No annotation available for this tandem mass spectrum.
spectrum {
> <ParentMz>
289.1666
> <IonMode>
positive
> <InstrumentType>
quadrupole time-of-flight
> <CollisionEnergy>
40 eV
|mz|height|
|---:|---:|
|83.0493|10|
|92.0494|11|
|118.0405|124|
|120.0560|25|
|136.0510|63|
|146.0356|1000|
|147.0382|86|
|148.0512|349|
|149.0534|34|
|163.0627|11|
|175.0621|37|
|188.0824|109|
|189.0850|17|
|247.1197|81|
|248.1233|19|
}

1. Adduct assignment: [M+H]+
2. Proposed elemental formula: C15H20N4O2
3. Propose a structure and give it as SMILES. CC(C)n1ncc2cc(C(=O)NCC3CCOC3)cnc21
